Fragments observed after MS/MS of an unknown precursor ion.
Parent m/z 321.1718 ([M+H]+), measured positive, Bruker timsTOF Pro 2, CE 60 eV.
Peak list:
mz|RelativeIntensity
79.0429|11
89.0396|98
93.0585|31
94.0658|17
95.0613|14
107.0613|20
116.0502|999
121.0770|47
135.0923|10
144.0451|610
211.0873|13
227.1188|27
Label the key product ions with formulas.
144.0451 C9H6NO+; 121.0770 C7H9N2+; 116.0502 C8H6N+; 93.0585 C6H7N+
Write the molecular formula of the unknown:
C19H20N4O
functional_groups:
amide; aniline nitrogen; benzene ring; pyridine; indole; piperazine
Tentative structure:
CC1CN(C(=O)c2ccc3[nH]ccc3c2)CCN1c1ccncc1
